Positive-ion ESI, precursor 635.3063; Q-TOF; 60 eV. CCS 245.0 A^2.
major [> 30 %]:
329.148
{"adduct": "[2M+Na]+", "formula": "C16H22N2O4"}
